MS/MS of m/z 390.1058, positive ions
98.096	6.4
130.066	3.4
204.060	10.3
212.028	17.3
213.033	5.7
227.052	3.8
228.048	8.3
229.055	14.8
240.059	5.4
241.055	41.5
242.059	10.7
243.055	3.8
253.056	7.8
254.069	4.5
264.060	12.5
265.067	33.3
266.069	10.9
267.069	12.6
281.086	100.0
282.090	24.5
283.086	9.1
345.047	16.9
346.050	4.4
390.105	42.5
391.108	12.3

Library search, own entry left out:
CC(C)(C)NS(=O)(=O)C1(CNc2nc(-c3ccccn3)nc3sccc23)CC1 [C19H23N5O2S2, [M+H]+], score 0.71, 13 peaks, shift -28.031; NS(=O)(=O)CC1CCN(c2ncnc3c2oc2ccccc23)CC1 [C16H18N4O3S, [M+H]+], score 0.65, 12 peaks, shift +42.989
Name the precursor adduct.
[M+H]+
Formula:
C17H19N5O2S2
Mass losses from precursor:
C2H7N (dimethylamine or ethylamine) to 345.047
Contained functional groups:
sulfonamide, pyridine, thiophene, pyrimidine
Report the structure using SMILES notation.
CN(C)S(=O)(=O)C1(CNc2nc(-c3ccccn3)nc3sccc23)CC1
MS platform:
Bruker timsTOF Pro 2
CE:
40 eV
CCS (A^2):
184.6
